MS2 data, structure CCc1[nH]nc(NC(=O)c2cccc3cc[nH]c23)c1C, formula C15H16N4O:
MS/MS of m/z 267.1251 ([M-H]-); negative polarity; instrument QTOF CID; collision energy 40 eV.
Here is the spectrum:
(114.0347,4) [C8H4N-]  (115.0423,8) [C8H5N-]  (116.0508,47) [C8H6N-]  (124.0884,8) [C6H10N3-]  (135.0441,20) [C6H5N3O-]
(141.0460,23) [C9H5N2-]  (150.0673,100) [C7H8N3O-]  (159.0563,3) [C9H7N2O-]  (209.0965,6)  (224.1199,10)
(249.1166,3) [C15H13N4-]  (267.1238,6) [C15H15N4O-]
